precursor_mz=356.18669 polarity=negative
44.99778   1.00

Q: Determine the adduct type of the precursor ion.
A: [M+HCOO]-
Q: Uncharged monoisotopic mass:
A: 311.1885
Q: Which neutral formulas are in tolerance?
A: C20H25NO2 (-0.1 ppm), C17H26FNO3 (-3.8 ppm), C15H25F4NO (+4.0 ppm); 12 CHNOPSFCl formulas within 5 ppm
Q: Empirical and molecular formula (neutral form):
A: C20H25NO2
Q: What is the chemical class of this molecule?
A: Lipids and lipid-like molecules > Steroids and steroid derivatives > Oxosteroids
Q: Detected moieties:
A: ketone; alcohol; nitrile; steroid-type tetracycle
Q: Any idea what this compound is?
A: Dienogest
Q: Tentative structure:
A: CC12CCC3=C4CCC(=O)C=C4CCC3C1CCC2(O)CC#N
Q: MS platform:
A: Orbitrap ID-X
Q: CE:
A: NCE 60
